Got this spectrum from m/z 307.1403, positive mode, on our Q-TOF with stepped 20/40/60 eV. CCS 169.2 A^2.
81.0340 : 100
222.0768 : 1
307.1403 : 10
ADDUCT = [M+H]+
CANDIDATE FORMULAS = C14H18N4O4 (+0.7 ppm), C14H24ClFN2S (-0.8 ppm), C11H22ClF3N2O2 (+2.7 ppm), C12H17F3N4O2 (+8.7 ppm), C14H23FO4S (+9.5 ppm); 28 CHNOPSFCl formulas within 10 ppm
FORMULA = C14H18N4O4
PRECURSOR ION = C14H19N4O4+
SMILES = CCN(Cc1ccoc1)C(=O)c1cn(C2COCC2O)nn1
